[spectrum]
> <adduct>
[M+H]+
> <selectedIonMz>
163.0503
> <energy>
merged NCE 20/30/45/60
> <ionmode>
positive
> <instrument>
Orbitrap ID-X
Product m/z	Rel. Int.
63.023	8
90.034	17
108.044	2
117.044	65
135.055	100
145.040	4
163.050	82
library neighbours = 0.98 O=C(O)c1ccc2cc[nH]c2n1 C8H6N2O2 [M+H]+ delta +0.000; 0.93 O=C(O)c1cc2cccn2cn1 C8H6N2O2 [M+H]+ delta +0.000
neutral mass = 162.0429
formula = C8H6N2O2
fragments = 145.040 C8H5N2O+; 135.055 C7H7N2O+; 117.044 C7H5N2+
smiles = O=C(O)c1ccc2[nH]ccc2n1
